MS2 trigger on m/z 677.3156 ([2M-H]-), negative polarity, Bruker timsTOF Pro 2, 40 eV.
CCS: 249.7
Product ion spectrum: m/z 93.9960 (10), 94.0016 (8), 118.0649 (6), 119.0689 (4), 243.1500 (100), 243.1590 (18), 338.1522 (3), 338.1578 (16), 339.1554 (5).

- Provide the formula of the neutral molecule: C16H25N3O3S
- Which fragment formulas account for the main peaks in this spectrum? 243.1500 C15H19N2O-, 118.0649 C8H8N-, 93.9960 CH4NO2S-
- Compound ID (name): 1-cyclohexyl-3-({4-[(methylsulfamoyl)methyl]phenyl}methyl)urea
- Please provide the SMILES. CNS(=O)(=O)Cc1ccc(CNC(=O)NC2CCCCC2)cc1
